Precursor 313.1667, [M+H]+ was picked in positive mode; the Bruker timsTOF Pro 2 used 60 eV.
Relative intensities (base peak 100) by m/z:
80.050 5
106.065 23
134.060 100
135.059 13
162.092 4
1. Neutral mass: 312.1586
2. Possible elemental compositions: C17H20N4O2 (+2.6 ppm), C14H24ClF3N2 (+4.5 ppm), C12H26FN2O4P (-6.4 ppm), C12H20F4N4O (+6.7 ppm); 31 CHNOPSFCl formulas within 10 ppm
3. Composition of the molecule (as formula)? C17H20N4O2
4. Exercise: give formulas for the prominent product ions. 162.092 C10H12NO+, 134.060 C8H8NO+, 106.065 C7H8N+, 80.050 C5H6N+
5. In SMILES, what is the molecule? Cc1ccc(NC(=O)NC2CCCOC2c2ccncc2)cn1
6. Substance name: 3-(6-methylpyridin-3-yl)-1-[(2R,3S)-2-(pyridin-4-yl)oxan-3-yl]urea
